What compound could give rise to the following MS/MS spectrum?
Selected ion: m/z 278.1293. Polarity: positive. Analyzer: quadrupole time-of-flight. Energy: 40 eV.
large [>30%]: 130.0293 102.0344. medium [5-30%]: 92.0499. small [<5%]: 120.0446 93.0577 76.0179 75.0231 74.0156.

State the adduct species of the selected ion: [M+H]+. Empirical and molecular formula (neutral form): C17H15N3O. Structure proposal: N#Cc1cccc(C(=O)N(Cc2ccccn2)C2CC2)c1. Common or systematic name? 3-cyano-N-cyclopropyl-N-[(pyridin-2-yl)methyl]benzamide.
